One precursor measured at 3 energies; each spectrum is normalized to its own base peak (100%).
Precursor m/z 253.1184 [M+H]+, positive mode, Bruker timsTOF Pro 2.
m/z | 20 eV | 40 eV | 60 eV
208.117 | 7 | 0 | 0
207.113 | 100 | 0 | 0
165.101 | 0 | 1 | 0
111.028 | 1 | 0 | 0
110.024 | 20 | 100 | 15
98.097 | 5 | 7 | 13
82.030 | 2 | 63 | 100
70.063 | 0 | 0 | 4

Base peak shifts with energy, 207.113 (C11H15N2O2+) first, then 82.030 (C4H4NO+) at the top of the ramp.
1. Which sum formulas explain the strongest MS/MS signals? 207.113 C11H15N2O2+; 110.024 C5H4NO2+; 98.097 C6H12N+; 82.030 C4H4NO+
2. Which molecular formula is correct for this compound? C12H16N2O4
3. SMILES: o1cnc(C)c1C(=O)N1CCCC(C)C1C(=O)O
